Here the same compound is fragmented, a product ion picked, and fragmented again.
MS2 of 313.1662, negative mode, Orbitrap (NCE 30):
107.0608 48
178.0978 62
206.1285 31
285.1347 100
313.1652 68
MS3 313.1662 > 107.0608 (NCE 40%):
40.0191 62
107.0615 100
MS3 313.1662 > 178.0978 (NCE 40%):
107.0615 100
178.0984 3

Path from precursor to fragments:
C17H21N4O2- -(C11H14N2O2)-> C6H7N2-
C17H21N4O2- -(C8H9NO)-> C9H12N3O-
Question: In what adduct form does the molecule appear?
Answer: [M-H]-
Question: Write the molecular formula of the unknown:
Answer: C17H22N4O2
Question: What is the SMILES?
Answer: c1(OCC)ncccc1CNC(=O)C1CCc2nc(C)[nH]c2C1
